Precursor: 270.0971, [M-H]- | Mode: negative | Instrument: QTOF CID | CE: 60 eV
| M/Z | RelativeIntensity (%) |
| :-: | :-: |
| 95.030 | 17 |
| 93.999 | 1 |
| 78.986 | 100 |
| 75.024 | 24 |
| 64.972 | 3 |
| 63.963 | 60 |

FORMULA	C13H18FNO2S
SMILES	c1c(F)cccc1C(NS(C)(=O)=O)C1CCCC1
NAME	N-[cyclopentyl(3-fluorophenyl)methyl]methanesulfonamide
